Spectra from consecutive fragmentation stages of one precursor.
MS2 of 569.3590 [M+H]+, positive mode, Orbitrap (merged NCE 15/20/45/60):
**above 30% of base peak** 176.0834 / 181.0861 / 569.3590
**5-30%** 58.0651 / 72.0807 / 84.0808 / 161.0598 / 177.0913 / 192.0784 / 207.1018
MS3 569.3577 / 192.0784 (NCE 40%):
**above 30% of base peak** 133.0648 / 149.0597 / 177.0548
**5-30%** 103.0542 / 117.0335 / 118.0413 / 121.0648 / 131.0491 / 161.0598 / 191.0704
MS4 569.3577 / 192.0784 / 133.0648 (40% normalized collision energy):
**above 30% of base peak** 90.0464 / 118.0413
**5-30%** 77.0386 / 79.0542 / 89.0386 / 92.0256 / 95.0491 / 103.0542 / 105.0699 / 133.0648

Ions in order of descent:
C33H49N2O6+, minus C22H37N2O3 gives C11H12O3+, minus C2H3O2 gives C9H9O+
Neutral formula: C33H48N2O6. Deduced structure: COc1cc(C=CCCCN2CCCN(CCCC=Cc3cc(OC)c(OC)c(OC)c3)CC2)cc(OC)c1OC.
